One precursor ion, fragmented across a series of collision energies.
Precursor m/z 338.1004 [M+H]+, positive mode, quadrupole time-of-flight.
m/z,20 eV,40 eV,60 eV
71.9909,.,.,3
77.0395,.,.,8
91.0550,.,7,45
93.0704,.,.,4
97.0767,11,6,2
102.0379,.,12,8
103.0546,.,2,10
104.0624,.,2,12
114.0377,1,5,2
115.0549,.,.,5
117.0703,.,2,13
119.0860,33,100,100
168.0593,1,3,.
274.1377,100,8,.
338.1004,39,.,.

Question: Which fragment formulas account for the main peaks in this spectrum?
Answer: 119.0860 C9H11+, 117.0703 C9H9+, 104.0624 C8H8+, 91.0550 C7H7+
Question: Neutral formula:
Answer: C15H19N3O2S2
Question: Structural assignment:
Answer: Cc1cc(C)cc(CS(=O)(=O)c2nnc(N3CCCC3)s2)c1
Question: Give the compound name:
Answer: 2-[(3,5-dimethylphenyl)methanesulfonyl]-5-(pyrrolidin-1-yl)-1,3,4-thiadiazole
